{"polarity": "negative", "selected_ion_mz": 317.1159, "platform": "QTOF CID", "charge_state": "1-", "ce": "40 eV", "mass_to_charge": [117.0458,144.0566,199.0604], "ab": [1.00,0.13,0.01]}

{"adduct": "[M-H]-", "neutral_mass": "318.1229", "formula": "C17H14N6O", "groups": "amide, benzene ring, pyridine, pyrazole", "smiles": "n1cccn1-c1cc(CNC(=O)c2n[nH]c3ccccc23)ccn1"}
